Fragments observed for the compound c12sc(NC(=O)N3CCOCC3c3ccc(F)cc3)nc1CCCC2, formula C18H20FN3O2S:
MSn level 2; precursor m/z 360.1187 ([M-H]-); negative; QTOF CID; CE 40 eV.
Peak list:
[(95.0310 7)(C6H4F-)  (126.0378 2)(C6H8NS-)  (134.0402 2)  (148.0570 82)(C9H7FN-)  (150.0724 100)(C9H9FN-)  (153.0490 29)(C7H9N2S-)]
